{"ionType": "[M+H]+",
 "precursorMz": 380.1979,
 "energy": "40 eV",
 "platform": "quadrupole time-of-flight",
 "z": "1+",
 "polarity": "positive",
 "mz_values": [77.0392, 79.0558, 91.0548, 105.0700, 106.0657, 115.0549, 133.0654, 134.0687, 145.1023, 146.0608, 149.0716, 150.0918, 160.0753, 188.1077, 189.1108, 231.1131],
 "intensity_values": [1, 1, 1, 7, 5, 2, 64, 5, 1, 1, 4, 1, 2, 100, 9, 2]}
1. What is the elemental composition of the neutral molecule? C22H25N3O3
2. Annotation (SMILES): O=C(NCc1cccc(NC(=O)C2CCC2)c1)NC1c2ccccc2CC1O
